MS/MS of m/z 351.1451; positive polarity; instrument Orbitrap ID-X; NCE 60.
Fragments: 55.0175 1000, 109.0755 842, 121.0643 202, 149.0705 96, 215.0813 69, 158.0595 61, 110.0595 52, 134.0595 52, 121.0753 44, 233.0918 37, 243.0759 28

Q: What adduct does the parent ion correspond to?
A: [M+H]+
Q: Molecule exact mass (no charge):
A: 350.1379
Q: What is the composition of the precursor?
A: C19H19N4O3+
Q: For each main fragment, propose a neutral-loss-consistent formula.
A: 215.0813 C12H11N2O2+; 149.0705 C8H9N2O+; 134.0595 C8H8NO+; 121.0753 C7H9N2+; 109.0755 C6H9N2+
Q: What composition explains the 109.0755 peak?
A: C6H9N2+
Q: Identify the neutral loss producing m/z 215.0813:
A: C7H8N2O
Q: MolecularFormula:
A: C19H18N4O3
Q: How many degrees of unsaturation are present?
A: 13
Q: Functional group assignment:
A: amide; methoxy; benzene ring; pyridine; pyrimidine
Q: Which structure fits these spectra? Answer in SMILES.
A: c1(C)cccc(NC(=O)Cn2cnc(-c3ccc(OC)cc3)cc2=O)n1
